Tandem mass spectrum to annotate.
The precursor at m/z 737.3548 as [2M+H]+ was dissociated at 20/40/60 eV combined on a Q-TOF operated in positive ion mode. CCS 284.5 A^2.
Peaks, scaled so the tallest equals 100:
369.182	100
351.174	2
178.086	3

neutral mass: 368.1736
precursor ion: C42H49N4O8+
fragments: 369.182 C21H25N2O4+; 178.086 C10H12NO2+
formula: C21H24N2O4
rdbe: 11
groups: carboxylic acid, amide, benzene ring, pyridine, pyrrolidine
smiles: CC(C)Cc1cc(C(=O)N2CC(C(=O)O)C(c3ccccc3)C2)cc(O)n1
